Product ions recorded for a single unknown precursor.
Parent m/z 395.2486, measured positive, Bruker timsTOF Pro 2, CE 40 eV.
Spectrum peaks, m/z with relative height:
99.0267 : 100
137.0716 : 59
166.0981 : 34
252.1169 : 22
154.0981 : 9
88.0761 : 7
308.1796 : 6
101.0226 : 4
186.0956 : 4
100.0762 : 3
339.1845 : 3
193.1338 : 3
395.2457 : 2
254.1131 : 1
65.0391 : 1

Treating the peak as [M+H]+ leaves a neutral of 395.2486 - 1.0073 = 394.2413 Da.
Within 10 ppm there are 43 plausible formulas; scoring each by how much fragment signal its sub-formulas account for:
C13H34N10S2 +1.0 ppm, 95%
C20H34N4O2S +2.7 ppm, 99%
C15H35ClN8S +4.9 ppm, 96%
Note: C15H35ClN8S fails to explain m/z 186.0956, but C20H34N4O2S accounts for it as C9H16NOS+.
Looks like C20H34N4O2S is the answer: fragments fit, +2.7 ppm, RDBE 6.
Fragments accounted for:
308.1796 C16H26N3OS+, loss of morpholine (C4H9NO)
252.1169 C12H18N3OS+, loss of C8H17NO
186.0956 C9H16NOS+, loss of C11H19N3O
166.0981 C8H12N3O+, loss of C12H23NOS
154.0981 C7H12N3O+, loss of C13H23NOS
137.0716 C7H9N2O+, loss of C13H26N2OS
100.0762 C5H10NO+, loss of C15H25N3OS; methylene-morpholinium
99.0267 C5H7S+, loss of C15H28N4O2
88.0761 C4H10NO+, loss of C16H25N3OS
Answer: C20H34N4O2S, CC(C)c1cc(C(=O)NCC2(N3CCOCC3)CCSC2)nn1C(C)(C)C
